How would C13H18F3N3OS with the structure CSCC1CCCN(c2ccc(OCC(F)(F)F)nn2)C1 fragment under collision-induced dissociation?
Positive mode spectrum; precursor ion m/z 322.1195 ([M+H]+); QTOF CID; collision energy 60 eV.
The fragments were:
79.029 48;
109.064 40;
122.035 51;
137.059 73;
138.066 68;
206.054 68;
220.070 100;
232.070 32
